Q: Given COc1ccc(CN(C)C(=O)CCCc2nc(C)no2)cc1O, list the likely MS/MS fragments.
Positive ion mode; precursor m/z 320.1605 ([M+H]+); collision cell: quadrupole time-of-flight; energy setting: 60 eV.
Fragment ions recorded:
137.060 = 89
122.036 = 93
94.041 = 100
91.054 = 2
79.054 = 4
77.038 = 7
66.046 = 8
65.038 = 2
Collision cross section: 178.1
